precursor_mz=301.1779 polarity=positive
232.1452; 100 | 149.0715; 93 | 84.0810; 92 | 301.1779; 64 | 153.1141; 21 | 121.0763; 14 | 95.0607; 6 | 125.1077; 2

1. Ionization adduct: [M+H]+
2. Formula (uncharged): C15H20N6O
3. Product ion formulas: 232.1452 C13H18N3O+; 153.1141 C7H13N4+; 149.0715 C8H9N2O+; 121.0763 C7H9N2+; 84.0810 C5H10N+
4. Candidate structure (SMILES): Cn1cc(C2CC2C(=O)N2CCCC(n3ccnn3)C2)cn1
5. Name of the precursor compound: rac-1-[(1R,2R)-2-(1-methyl-1H-pyrazol-4-yl)cyclopropanecarbonyl]-3-(1H-1,2,3-triazol-1-yl)piperidine
6. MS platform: Bruker timsTOF Pro 2
7. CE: 20 eV
8. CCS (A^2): 160.2
